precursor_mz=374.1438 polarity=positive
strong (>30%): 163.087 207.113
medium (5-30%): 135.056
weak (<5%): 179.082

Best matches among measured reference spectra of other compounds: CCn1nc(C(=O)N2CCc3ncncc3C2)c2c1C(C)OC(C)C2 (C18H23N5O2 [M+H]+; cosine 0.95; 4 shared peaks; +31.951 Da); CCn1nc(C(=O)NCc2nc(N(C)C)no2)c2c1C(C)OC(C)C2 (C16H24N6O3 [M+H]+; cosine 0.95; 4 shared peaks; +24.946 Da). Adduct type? [M+H]+. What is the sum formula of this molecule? C15H18F3N5O3. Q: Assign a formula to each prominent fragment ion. 163.087 C9H11N2O+. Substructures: amide; pyrazole; trifluoromethyl. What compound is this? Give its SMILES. CCn1nc(C(=O)NCc2nc(C(F)(F)F)no2)c2c1C(C)OC(C)C2. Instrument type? Bruker timsTOF Pro 2. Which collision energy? 40 eV. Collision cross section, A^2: 185.5.
